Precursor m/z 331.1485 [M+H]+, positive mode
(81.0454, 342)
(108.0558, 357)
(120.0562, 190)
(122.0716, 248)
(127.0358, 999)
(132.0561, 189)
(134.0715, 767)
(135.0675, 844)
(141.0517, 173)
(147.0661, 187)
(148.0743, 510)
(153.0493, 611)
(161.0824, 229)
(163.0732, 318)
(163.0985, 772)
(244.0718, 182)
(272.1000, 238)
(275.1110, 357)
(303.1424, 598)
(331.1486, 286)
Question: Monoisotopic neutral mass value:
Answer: 330.1405
Question: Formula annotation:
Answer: C16H16F2N6
Question: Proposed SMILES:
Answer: Cn1nnc2c(N3CCCC(c4ccc(F)c(F)c4)C3)ncnc21
Question: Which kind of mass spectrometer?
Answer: Bruker timsTOF Pro 2
Question: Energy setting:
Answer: 40 eV
Question: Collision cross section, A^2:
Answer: 173.9
